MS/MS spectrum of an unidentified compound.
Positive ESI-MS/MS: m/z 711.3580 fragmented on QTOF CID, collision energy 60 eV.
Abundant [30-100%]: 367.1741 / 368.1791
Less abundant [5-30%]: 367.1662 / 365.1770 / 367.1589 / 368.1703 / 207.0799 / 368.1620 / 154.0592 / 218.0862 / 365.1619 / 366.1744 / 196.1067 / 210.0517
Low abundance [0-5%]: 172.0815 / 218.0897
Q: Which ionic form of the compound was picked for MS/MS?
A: [2M+Na]+
Q: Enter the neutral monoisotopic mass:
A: 344.1848
Q: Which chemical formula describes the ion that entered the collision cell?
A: C36H48N8NaO6+
Q: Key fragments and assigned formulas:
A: 367.1741 C18H24N4NaO3+, 218.0897 C9H13N3NaO2+
Q: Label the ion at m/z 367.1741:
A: C18H24N4NaO3+
Q: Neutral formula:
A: C18H24N4O3
Q: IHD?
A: 9
Q: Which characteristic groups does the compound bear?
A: alcohol; methoxy; urea; benzene ring; pyrazole
Q: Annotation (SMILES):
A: COCCn1nc(C)c(NC(=O)NC2c3ccccc3CC2O)c1C
